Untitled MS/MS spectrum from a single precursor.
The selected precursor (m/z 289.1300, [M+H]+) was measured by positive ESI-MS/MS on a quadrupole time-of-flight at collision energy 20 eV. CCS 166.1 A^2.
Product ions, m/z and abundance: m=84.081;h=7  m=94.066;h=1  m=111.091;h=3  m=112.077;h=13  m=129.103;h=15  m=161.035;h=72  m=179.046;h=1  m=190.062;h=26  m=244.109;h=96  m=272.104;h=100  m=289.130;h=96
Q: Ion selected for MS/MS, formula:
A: C14H17N4O3+
Q: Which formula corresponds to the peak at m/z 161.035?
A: C8H5N2O2+
Q: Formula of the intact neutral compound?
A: C14H16N4O3
Q: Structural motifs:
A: amide; piperidine; furan; pyrazole
Q: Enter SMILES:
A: NC(=O)C1CCN(C(=O)c2cc(-c3ccco3)[nH]n2)CC1
